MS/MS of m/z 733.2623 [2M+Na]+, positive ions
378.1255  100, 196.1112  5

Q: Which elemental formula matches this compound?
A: C19H21N3O2S
Q: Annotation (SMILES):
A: O=C(Nc1nc2c(s1)COCC2)N1Cc2ccccc2C2(CCC2)C1
Q: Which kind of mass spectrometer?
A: Bruker timsTOF Pro 2
Q: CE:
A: 40 eV
Q: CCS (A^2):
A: 276.9
